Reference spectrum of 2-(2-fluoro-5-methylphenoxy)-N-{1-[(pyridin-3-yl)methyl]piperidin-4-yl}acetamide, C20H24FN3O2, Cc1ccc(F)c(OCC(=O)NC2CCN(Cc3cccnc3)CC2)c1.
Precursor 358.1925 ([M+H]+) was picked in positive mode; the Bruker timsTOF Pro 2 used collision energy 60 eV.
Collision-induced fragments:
high at m/z 82.066 [C5H8N+]; 92.050 [C6H6N+]; 94.066 [C6H8N+].
mid at m/z 65.039; 80.050.
low at m/z 67.043 [C4H5N+]; 67.055 [C5H7+]; 78.034 [C5H4N+]; 109.043; 111.066; 175.124.
